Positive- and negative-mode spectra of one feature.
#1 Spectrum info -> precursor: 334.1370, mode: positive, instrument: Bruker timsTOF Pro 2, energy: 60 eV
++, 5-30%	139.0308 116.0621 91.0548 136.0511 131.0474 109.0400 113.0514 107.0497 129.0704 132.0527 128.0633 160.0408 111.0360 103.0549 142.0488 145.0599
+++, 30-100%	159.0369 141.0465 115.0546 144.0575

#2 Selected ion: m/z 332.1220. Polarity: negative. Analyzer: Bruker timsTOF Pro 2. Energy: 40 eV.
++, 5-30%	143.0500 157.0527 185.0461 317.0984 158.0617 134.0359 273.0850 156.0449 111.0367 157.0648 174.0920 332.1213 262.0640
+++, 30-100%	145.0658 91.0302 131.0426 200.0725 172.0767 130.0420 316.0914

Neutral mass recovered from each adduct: 333.1297 from 334.1370 as [M+H]+, 333.1293 from 332.1220 as [M-H]-.
{"formula": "C17H17F2N3O2", "fragments": "from the [M+H]+ precursor, 159.0369 C6H5F2N2O+, 136.0511 C6H6N3O+, 131.0474 C9H7O+, 115.0546 C9H7+, 109.0400 C5H5N2O+", "smiles": "Cn1cc(C(=O)N2Cc3ccc(O)cc3C3(CC3)C2)c(C(F)F)n1"}
